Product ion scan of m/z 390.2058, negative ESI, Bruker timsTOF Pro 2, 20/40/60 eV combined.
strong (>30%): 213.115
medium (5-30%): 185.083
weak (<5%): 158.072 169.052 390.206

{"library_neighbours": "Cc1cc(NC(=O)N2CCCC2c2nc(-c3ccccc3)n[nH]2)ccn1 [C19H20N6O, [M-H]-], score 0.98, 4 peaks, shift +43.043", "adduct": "[M-H]-", "candidate_formulas": "C23H28F3NO (+2.0 ppm), C21H25N7O (+2.6 ppm), C16H31FN5O3P (-4.5 ppm), C15H30ClN7O3 (+8.2 ppm), C15H29F4N3O4 (+9.3 ppm); 56 CHNOPSFCl formulas within 10 ppm", "formula": "C21H25N7O", "precursor_ion": "C21H24N7O-", "fragments": "213.115 C12H13N4-; 185.083 C10H9N4-; 169.052 C9H5N4-", "smiles": "c1(-c2n[nH]c(C3CCCN3C(=O)Nc3cnc(C(C)(C)C)nc3)n2)ccccc1", "name": "N-(2-tert-butylpyrimidin-5-yl)-2-(3-phenyl-1H-1,2,4-triazol-5-yl)pyrrolidine-1-carboxamide"}
